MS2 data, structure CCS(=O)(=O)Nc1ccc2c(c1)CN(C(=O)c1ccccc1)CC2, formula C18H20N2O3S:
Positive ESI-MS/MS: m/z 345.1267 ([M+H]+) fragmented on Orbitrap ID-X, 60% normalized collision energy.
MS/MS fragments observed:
MAJOR, above 30% of base peak:
105.0330
MODERATE, 5-30%:
95.0487,119.0725,120.0803
MINOR, below 5%:
252.1255,147.0912,131.0725,77.0382,130.0647,251.1178
